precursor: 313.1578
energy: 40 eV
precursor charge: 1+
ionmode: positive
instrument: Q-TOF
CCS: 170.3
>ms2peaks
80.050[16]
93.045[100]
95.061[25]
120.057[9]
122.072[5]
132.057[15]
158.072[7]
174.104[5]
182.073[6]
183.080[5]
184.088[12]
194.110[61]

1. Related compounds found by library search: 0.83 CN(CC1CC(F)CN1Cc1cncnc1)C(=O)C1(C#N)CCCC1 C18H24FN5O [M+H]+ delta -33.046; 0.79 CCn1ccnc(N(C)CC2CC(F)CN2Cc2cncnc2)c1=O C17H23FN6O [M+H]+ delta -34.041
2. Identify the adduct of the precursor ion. [M+H]+
3. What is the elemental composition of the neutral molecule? C16H17FN6
4. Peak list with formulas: 194.110 C10H13FN3+, 132.057 C7H6N3+, 95.061 C5H7N2+, 93.045 C5H5N2+, 80.050 C5H6N+
5. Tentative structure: C(#N)c1cccnc1NCC1CC(F)CN1Cc1cncnc1
